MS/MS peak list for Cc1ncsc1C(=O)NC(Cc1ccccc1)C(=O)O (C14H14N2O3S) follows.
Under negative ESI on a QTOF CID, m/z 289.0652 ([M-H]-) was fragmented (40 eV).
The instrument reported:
70.9964,"999" 91.0554,"97" [C7H7-] 98.0068,"647" [C4H4NS-] 103.0545,"23" [C8H7-] 118.0664,"22" [C8H8N-] 146.0615,"47" [C9H8NO-] 154.0208,"30" [C6H6N2OS-]
